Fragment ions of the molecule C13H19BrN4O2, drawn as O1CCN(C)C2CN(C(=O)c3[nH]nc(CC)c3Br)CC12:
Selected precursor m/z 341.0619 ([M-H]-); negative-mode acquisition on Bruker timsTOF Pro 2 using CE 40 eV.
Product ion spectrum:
78.9192, 100 (Br-) / 116.9212, 2 / 117.9297, 11 / 172.9722, 79 (C5H6BrN2-) / 186.0675, 4 (C10H8N3O-) / 188.0830, 3 (C10H10N3O-) / 199.9594, 16 (C6H5BrN2O-) / 265.9928, 37 (C10H9BrN3O-) / 268.0111, 3 (C10H11BrN3O-) / 296.0279, 6 / 311.0509, 5 (C12H16BrN4O-) / 341.0621, 67 (C13H18BrN4O2-)
Collision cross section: 175.1
